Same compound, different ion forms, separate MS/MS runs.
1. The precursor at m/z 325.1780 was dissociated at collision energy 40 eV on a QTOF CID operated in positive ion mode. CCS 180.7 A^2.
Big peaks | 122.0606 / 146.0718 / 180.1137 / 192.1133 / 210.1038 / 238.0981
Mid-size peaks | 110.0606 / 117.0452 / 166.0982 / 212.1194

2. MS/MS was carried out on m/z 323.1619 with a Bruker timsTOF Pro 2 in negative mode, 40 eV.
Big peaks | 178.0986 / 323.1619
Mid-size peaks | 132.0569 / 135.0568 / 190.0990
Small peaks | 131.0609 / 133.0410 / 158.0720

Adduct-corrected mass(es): 324.1707 from 325.1780 as [M+H]+, 324.1692 from 323.1619 as [M-H]-.
Formula: C17H20N6O
Fragments: from the [M+H]+ precursor, 238.0981 C14H12N3O+; 192.1133 C10H14N3O+; 180.1137 C9H14N3O+; 166.0982 C8H12N3O+; 146.0718 C8H8N3+
Smiles: Cc1nc(N2CCC(c3cc(O)nc(N(C)C)n3)C2)ccc1C#N
